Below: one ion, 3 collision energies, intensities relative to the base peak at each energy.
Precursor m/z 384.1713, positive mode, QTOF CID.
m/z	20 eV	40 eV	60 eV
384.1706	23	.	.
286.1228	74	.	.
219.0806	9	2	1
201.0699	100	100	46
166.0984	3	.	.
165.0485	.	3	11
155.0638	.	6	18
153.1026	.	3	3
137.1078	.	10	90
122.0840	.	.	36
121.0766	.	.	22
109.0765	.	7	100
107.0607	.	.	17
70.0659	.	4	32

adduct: [M+H]+
fragments: 286.1228 C12H20N3O3S+; 165.0485 C8H9N2S+; 155.0638 C7H11N2S+; 137.1078 C8H13N2+; 122.0840 C7H10N2+; 121.0766 C7H9N2+; 109.0765 C6H9N2+; 107.0607 C6H7N2+
formula: C16H25N5O4S
smiles: CCc1noc(C2CC(O)CN2S(=O)(=O)c2c(CC)nn(C)c2CC)n1
